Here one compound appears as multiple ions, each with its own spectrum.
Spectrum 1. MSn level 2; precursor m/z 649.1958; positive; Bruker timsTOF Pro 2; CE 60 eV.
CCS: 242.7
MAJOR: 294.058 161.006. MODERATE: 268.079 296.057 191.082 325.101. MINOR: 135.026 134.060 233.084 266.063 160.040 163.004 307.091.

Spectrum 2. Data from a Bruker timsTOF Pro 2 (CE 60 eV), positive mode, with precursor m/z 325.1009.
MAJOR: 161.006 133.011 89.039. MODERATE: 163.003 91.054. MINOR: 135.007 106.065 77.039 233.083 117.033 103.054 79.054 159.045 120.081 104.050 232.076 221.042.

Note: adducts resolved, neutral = 324.0943 from 649.1958 as [2M+H]+; 324.0936 from 325.1009 as [M+H]+.
Candidate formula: C18H16N2O2S
Identify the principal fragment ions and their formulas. from the [M+H]+ precursor, 161.006 C9H5OS+; 133.011 C8H5S+; 106.065 C7H8N+; 91.054 C7H7+; 89.039 C7H5+
Please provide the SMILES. CNC(=O)c1ccc(C)c(NC(=O)c2csc3ccccc23)c1
What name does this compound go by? N-[2-methyl-5-(methylcarbamoyl)phenyl]-1-benzothiophene-3-carboxamide
